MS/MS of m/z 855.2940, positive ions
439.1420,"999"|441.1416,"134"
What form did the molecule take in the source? [2M+Na]+. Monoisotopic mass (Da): 416.1518. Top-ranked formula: C20H24N4O4S. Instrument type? Bruker timsTOF Pro 2. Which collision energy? 60 eV. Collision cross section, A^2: 281.5.
